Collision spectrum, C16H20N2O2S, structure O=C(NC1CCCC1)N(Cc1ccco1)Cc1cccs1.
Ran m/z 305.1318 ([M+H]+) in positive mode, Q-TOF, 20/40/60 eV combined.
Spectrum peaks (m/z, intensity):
x:97.011 y:1.00 id:C5H5S+
x:81.034 y:0.80 id:C5H5O+
x:110.061 y:0.26 id:C6H8NO+
x:126.038 y:0.22 id:C6H8NS+
